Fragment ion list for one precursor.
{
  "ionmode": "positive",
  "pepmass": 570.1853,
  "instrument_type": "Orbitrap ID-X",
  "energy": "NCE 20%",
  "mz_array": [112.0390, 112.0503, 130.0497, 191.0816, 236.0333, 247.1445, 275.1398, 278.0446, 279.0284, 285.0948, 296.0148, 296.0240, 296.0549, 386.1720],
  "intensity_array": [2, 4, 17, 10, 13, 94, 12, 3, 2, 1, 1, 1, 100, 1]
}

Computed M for [M+H]+: 570.1853 - 1.0073 = 569.1780
Against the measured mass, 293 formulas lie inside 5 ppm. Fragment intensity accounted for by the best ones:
C22H26F3N9O4S -0.1 ppm, 100%
C30H30F3N3OS2 -0.4 ppm, 99%
C24H24FN9O7 -0.4 ppm, 99%
C27H35Cl2FN3O3P +0.5 ppm, 100%
C26H27F4N3O7 -0.9 ppm, 99%
Fragment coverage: C26H27F4N3O7 equals C22H26F3N9O4S. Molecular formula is C26H27F4N3O7 (-0.9 ppm, RDBE 13).
Candidate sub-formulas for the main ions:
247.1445 C14H19N2O2+, loss of C12H9F4NO5
236.0333 C9H6F4NO2+, loss of C17H22N2O5
191.0816 C10H11N2O2+, loss of C16H17F4NO5
130.0497 C5H8NO3+, loss of C21H20F4N2O4
112.0503 C4H6N3O+, loss of C22H22F4O6
Interpreted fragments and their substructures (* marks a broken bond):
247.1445 *C(C)NC(=O)C(=O)Nc1ccccc1C(C)(C)C
236.0333 *NC(*)C(=O)COc1c(F)c(F)cc(F)c1F
191.0816 *c1ccccc1NC(=O)C(=O)NC(*)C
130.0497 *CC(=O)C(CC(=O)O)N*
The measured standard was Emricasan (C26H27F4N3O7), SMILES CC(NC(=O)C(=O)Nc1ccccc1C(C)(C)C)C(=O)NC(CC(=O)O)C(=O)COc1c(F)c(F)cc(F)c1F.
Caveat: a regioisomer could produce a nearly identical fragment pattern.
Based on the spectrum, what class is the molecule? Peptidomimetics / Hybrid peptides
